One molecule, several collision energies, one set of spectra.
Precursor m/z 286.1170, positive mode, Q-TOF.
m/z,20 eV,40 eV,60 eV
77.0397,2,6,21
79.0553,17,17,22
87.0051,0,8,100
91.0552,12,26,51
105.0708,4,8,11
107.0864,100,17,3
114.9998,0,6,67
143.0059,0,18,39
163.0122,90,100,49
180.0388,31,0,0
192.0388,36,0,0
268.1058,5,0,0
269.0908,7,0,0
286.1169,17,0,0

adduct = [M+H-H2O]+
fragments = 192.0388 C6H5F3N3O+; 180.0388 C5H5F3N3O+; 163.0122 C5H2F3N2O+; 143.0059 C5HF2N2O+
formula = C13H16F3N3O2
smiles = O=C(NCC1(C2(O)CCC2)CC1)c1cc(C(F)(F)F)n[nH]1
